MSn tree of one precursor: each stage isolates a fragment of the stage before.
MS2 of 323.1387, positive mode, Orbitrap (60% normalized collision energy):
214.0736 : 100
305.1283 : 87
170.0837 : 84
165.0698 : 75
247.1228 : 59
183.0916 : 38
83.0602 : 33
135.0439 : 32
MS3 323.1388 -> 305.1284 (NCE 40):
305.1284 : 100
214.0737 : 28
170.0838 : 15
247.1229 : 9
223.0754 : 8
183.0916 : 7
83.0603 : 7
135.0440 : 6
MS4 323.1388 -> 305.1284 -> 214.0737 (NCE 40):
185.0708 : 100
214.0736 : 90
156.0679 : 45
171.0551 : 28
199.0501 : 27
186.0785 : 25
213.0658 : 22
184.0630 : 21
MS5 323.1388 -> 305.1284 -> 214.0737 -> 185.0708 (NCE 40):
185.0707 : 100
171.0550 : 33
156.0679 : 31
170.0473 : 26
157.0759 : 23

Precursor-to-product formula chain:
C19H19N2O3+ -(H2O)-> C19H17N2O2+ -(C7H7)-> C12H10N2O2+ -(CHO)-> C11H9N2O+
1. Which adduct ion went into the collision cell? [M+H]+
2. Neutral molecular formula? C19H18N2O3
3. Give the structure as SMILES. C(c1nccn1C)C(O)(c1ccccc1)c1ccc2c(c1)OCO2
